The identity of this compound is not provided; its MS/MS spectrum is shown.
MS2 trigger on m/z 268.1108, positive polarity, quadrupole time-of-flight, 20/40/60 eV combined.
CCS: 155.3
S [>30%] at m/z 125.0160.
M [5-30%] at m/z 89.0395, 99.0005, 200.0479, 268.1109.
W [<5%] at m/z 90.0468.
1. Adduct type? [M+H]+
2. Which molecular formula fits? C14H18ClNO2
3. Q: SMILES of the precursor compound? O=C(O)CN(Cc1ccccc1Cl)C1CCCC1
